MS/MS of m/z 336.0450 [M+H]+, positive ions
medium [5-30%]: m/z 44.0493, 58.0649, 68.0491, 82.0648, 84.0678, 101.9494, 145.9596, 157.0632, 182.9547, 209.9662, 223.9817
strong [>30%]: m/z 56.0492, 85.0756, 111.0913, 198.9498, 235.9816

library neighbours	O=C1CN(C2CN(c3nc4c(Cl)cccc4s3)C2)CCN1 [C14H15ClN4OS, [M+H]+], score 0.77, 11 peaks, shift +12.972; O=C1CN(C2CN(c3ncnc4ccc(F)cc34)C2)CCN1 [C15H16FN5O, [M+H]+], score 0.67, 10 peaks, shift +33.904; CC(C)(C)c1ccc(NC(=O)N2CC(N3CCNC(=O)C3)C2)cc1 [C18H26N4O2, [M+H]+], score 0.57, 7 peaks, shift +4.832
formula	C13H14BrN5O
rdbe	9
groups	lactam, tertiary amine, nitrile, pyridine, piperazine, aryl bromide
smiles	N#Cc1cc(Br)cnc1N1CC(N2CCNC(=O)C2)C1
instrument	Orbitrap ID-X
collision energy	NCE 60%
